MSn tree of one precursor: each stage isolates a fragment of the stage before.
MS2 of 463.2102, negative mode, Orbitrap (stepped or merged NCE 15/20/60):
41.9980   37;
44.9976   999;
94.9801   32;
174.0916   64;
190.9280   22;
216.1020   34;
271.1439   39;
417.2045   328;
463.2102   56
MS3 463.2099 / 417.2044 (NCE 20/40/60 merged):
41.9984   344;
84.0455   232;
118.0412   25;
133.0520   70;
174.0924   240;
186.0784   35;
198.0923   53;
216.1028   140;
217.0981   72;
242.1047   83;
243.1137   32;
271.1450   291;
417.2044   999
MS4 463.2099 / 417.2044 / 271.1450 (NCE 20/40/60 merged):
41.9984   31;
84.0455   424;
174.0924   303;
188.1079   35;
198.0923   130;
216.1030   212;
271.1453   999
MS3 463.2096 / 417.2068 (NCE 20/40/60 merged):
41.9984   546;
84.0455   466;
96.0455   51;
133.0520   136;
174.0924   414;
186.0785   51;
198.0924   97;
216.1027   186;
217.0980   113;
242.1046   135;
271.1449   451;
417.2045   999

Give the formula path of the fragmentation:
C24H27N6O4-, minus CH2O2 gives C23H25N6O2-, minus C7H6N4 gives C16H19N2O2-
Question: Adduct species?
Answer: [M+HCOO]-
Question: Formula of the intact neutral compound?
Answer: C23H26N6O2
Question: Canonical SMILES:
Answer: Cc1ccc(C(=O)NC2CCN(c3nnc4ccccn34)CC2)cc1N1CCCC1=O
Question: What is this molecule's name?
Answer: 4-METHYL-3-(2-OXOPYRROLIDIN-1-YL)-N-(1-{[1,2,4]TRIAZOLO[4,3-A]PYRIDIN-3-YL}PIPERIDIN-4-YL)BENZAMIDE
